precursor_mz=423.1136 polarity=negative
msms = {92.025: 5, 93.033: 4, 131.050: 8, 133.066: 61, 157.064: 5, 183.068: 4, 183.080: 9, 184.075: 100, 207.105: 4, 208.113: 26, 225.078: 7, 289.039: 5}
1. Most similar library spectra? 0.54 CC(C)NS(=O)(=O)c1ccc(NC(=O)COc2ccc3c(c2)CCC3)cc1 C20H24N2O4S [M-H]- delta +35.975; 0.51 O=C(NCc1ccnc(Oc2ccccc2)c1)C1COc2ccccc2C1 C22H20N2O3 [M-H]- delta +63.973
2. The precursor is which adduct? [M-H]-
3. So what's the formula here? C21H20N4O4S
4. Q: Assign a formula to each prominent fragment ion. 133.066 C9H9O-; 131.050 C9H7O-; 92.025 C4H2N3-
5. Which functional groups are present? amide; sulfonamide; benzene ring; pyrimidine
6. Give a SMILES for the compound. O=C(COc1ccc2c(c1)CCC2)Nc1ccc(S(=O)(=O)Nc2ncccn2)cc1
7. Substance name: 2-(2,3-dihydro-1H-inden-5-yloxy)-N-{4-[(pyrimidin-2-yl)sulfamoyl]phenyl}acetamide
8. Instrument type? Bruker timsTOF Pro 2
9. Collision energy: 60 eV
10. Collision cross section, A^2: 205.0
